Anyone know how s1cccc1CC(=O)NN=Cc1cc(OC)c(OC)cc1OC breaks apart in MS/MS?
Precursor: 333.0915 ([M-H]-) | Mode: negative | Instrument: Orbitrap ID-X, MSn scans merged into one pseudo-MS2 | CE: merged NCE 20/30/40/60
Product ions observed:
333.090 (13), 189.030 (5), 178.050 (7), 177.066 (21), 163.027 (29), 162.043 (100), 161.036 (14), 148.004 (35), 147.056 (4), 147.020 (74), 122.991 (24), 120.009 (25), 119.025 (49), 94.996 (33), 92.014 (3), 68.998 (5), 68.980 (8), 65.998 (39), 50.003 (10), 49.008 (7)
